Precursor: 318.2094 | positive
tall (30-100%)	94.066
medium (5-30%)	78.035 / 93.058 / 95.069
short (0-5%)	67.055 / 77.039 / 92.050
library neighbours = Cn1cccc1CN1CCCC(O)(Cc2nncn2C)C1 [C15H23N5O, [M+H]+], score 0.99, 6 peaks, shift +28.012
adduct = [M+H]+
candidate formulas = C17H24FN5 (+1.7 ppm), C16H29ClFN3 (-4.0 ppm), C11H26F3N5O2 (-5.5 ppm), C16H28FNO4 (+5.9 ppm), C14H28FN5S (-8.9 ppm); 9 CHNOPSFCl formulas within 10 ppm
formula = C17H24FN5
smiles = CN(Cc1ccn(C)c1)CC1CC(F)CN1Cc1cncnc1
instrument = Bruker timsTOF Pro 2
collision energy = 60 eV
ccs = 171.8
